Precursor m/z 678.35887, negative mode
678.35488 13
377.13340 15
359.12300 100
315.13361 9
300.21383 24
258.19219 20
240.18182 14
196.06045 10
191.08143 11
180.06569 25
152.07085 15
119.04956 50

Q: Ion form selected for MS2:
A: [M-H]-
Q: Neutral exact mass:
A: 679.3653
Q: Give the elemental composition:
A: C30H49N9O9
Q: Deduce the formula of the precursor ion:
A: C30H48N9O9-
Q: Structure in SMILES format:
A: CC(C)C(NC(=O)C(CC(=O)O)NC(=O)C(CCCCN)NC(=O)C(N)CCCN=C(N)N)C(=O)NC(Cc1ccc(O)cc1)C(=O)O
Q: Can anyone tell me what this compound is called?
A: Thymopentin
Q: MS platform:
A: Orbitrap ID-X
Q: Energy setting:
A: merged NCE 20/30/60
